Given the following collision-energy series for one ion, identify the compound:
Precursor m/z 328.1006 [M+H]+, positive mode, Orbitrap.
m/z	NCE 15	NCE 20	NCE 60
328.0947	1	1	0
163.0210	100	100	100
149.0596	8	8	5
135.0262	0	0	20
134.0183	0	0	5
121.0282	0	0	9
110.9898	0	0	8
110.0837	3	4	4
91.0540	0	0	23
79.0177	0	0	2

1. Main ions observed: 163.0210 C9H7OS+; 135.0262 C8H7S+; 91.0540 C7H7+
2. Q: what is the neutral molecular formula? C18H17NO3S
3. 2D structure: CCOc1ccc(C(=O)NCc2ccc(-c3ccsc3)o2)cc1
